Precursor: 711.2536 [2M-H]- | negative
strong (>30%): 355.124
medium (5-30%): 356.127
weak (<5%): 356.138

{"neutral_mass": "356.1307", "formula": "C18H20N4O2S", "instrument": "Bruker timsTOF Pro 2", "collision_energy": "20 eV", "ccs": "281.4"}
